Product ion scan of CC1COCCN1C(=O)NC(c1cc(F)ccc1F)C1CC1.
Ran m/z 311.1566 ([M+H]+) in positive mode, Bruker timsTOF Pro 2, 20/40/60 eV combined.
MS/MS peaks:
peak_mz|abundance|Ion
102.092|0.086|C5H12NO+
127.036|1.000|C7H5F2+
128.072|0.165|C6H10NO2+
147.061|0.069|C10H8F+
152.044|0.052|C9H6F2+
165.052|0.037|C10H7F2+
167.068|0.752|C10H9F2+
311.157|0.479|C16H21F2N2O2+
Collision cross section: 171.1
